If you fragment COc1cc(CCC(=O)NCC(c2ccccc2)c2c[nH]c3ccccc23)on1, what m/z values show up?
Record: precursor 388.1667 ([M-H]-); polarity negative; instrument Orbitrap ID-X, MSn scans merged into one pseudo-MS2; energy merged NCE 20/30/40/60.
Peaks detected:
41.998|16, 66.034|7, 82.029|7, 94.029|5, 96.009|5, 98.024|4, 110.024|17, 112.040|5, 128.050|6, 132.044|7, 137.035|10, 138.019|4, 145.063|5, 169.061|33, 192.081|17, 205.088|33, 206.096|15, 220.076|100, 388.164|89
